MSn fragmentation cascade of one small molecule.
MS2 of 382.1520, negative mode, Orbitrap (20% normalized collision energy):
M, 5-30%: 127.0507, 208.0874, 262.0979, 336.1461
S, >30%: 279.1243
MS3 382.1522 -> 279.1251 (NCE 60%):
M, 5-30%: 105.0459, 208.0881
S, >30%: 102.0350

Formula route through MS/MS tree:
C19H20N5O4- -(C3H5NO3)-> C16H15N4O-
Anyone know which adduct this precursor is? [M+HCOO]-. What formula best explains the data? C18H19N5O2. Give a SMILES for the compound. CNC(=O)NCCC(=O)Nc1ccc(-n2ncc3ccccc32)cc1.
